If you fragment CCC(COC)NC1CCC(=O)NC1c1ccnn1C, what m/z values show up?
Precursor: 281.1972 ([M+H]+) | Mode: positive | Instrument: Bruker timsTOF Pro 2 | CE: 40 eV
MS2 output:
above 30% of base peak at m/z 190.099 [C10H12N3O+],178.098 [C9H12N3O+],150.104 [C8H12N3+],133.077 [C8H9N2+],95.061 [C5H7N2+].
5-30% at m/z 232.147 [C13H18N3O+],203.106,162.103 [C9H12N3+],160.089 [C9H10N3+],149.109 [C9H13N2+],148.088 [C8H10N3+],147.088,136.088 [C7H10N3+],135.093 [C8H11N2+],124.088 [C6H10N3+],123.057 [C6H7N2O+],121.077 [C7H9N2+],119.061 [C7H7N2+],109.077 [C6H9N2+],84.046 [C4H6NO+].
CCS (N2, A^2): 166.6
